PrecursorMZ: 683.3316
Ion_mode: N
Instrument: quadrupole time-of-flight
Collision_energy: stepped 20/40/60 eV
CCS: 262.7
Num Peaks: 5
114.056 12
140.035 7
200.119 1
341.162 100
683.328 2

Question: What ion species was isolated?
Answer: [2M-H]-
Question: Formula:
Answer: C18H22N4O3
Question: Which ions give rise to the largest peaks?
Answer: 341.162 C18H21N4O3-; 140.035 C6H6NO3-; 114.056 C5H8NO2-
Question: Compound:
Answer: (1r,3r)-3-({[5-ethyl-1-(2-methylphenyl)-1H-pyrazol-4-yl]carbamoyl}amino)cyclobutane-1-carboxylic acid
Question: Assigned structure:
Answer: CCc1c(NC(=O)NC2CC(C(=O)O)C2)cnn1-c1ccccc1C
